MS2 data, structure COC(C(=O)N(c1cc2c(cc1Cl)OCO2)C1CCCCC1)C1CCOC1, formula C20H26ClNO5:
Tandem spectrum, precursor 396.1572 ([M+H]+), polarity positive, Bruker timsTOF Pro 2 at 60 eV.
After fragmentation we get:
strong (>30%): 83.0498 [C5H7O+] 85.0654 [C5H9O+] 170.0009 [C7H5ClNO2+]
medium (5-30%): 136.0398 [C7H6NO2+] 137.0469 [C7H7NO2+] 142.9901 [C6H4ClO2+] 164.0339 [C8H6NO3+] 172.0165 [C7H7ClNO2+] 174.0552 [C10H8NO2+] 176.0349 [C9H6NO3+] 177.0422 [C9H7NO3+] 182.0005 [C8H5ClNO2+] 184.0165 [C8H7ClNO2+] 216.0666 [C12H10NO3+]
weak (<5%): 83.0863 [C6H11+] 142.0053 [C6H5ClNO+] 149.0466 200.0707 [C12H10NO2+] 202.0502 [C11H8NO3+] 217.0734 [C12H11NO3+]
